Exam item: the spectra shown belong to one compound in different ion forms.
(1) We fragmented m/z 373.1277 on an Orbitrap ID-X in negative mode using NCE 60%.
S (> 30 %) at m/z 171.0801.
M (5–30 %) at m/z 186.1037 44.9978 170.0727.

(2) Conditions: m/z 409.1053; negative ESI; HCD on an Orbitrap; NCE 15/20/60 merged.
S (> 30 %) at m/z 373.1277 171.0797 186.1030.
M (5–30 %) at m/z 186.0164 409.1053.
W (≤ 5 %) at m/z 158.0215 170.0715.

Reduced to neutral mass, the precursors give 374.1350 from 373.1277 as [M-H]-; 374.1359 from 409.1053 as [M+Cl]-.
FORMULA	C19H17F3N4O
FRAGMENTS	from the [M-H]- precursor, 186.1037 C11H12N3-, 171.0801 C10H9N3-, 170.0727 C10H8N3-
SMILES	c1(F)c(F)cc(CNC(=O)Nc2c(-c3ccccc3)c(C)nn2C)cc1F
